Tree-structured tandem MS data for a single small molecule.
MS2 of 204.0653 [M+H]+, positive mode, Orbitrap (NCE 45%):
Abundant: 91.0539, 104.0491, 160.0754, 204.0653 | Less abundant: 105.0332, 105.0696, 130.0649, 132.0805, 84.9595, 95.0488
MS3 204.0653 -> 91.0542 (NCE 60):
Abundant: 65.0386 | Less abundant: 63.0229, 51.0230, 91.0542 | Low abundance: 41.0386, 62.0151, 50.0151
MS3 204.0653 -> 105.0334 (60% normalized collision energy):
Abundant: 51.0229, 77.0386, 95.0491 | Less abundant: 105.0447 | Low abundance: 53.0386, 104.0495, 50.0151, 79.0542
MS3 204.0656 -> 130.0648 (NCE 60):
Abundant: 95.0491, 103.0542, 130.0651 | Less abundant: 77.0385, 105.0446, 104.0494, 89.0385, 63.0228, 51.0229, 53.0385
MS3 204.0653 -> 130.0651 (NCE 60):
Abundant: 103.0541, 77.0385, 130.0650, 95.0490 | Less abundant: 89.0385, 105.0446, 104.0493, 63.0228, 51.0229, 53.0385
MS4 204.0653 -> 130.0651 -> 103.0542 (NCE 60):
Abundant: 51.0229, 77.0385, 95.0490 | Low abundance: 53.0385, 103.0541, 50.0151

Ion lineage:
C11H10NO3+ -(C2H2O3)-> C9H8N+ -(CHN)-> C8H7+
Question: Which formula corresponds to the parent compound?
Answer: C11H9NO3
Question: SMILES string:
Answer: Cc1nc(-c2ccccc2)oc1C(=O)O
